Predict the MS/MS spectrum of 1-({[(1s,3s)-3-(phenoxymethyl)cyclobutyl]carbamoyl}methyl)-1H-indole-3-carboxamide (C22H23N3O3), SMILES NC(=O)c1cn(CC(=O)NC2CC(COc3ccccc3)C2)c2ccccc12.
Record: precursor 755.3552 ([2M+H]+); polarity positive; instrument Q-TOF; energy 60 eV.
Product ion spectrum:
strong (>30%): 130.0656 361.1551
medium (5-30%): 173.0720 175.0866 201.0647 241.1354
weak (<5%): 67.0546 107.0486 199.0854 284.1398
